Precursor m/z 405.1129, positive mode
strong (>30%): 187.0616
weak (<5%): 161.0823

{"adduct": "[M+H]+", "formula": "C20H16N6O2S", "precursor_ion": "C20H17N6O2S+", "fragments": "187.0616 C9H7N4O+", "smiles": "N(C(=O)c1cnn(-c2ccccn2)c1N)c1cccc(NC(=O)c2cccs2)c1", "instrument": "Orbitrap ID-X", "collision_energy": "NCE 15"}
